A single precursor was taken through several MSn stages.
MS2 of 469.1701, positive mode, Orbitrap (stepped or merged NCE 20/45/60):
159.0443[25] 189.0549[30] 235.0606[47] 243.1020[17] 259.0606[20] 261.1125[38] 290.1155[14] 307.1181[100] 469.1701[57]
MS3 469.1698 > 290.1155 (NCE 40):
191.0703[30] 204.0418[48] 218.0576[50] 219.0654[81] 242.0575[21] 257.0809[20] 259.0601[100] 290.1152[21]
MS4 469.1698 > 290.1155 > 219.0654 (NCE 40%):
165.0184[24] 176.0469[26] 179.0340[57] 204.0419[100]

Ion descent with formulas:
C22H29O11+ -(C6H11O6)-> C16H18O5+ -(C4H7O)-> C12H11O4+
1. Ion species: [M+H]+
2. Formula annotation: C22H28O11
3. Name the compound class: 1-benzopyrans
4. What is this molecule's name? Prim-O-glucosylcimifugin
5. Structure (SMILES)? COc1c2c(cc3oc(COC4OC(CO)C(O)C(O)C4O)cc(=O)c13)OC(C(C)(C)O)C2
6. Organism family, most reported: Apiaceae
